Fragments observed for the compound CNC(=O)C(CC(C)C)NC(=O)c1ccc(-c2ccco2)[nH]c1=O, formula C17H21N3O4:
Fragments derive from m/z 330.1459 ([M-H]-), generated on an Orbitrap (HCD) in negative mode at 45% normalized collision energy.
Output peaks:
330.1471 (55), 255.1149 (54), 255.0656 (69), 228.1032 (228), 217.0620 (180), 198.0436 (562), 185.0357 (82), 173.0483 (63), 169.0982 (97), 169.0408 (199), 160.0404 (247), 143.1190 (67), 132.0455 (261), 130.0873 (999), 112.0278 (164), 41.9982 (83)
